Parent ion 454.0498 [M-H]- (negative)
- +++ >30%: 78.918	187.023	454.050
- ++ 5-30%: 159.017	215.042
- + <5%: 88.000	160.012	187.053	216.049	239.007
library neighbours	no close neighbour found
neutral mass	455.0569
formula	C18H17BrF3N5O
fragments	187.023 C6H2F3N4-, 78.918 Br-
rdbe	11
smiles	FC(F)(F)c1nnc2ccc(NCC3(c4cccc(Br)c4)CCOCC3)nn12
instrument	Orbitrap ID-X
collision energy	NCE 20/45/60 merged
